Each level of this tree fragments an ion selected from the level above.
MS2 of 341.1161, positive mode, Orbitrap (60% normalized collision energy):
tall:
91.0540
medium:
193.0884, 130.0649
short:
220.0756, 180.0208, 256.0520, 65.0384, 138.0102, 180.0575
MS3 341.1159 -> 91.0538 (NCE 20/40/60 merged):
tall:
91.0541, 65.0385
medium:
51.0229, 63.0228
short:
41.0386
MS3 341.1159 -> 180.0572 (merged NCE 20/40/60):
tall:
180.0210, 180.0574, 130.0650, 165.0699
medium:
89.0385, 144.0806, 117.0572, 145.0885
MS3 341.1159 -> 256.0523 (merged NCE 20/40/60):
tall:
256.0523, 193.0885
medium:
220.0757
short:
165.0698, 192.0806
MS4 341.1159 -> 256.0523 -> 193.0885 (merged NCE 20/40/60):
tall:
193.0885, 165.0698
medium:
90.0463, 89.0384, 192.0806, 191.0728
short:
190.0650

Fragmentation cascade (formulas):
C18H18ClN4O+ -(C11H11ClN4O)-> C7H7+
Ionized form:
[M+H]+
Candidate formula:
C18H17ClN4O
Structure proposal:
CCN(Cc1ccccc1)C(=O)c1cn(-c2ccccc2Cl)nn1
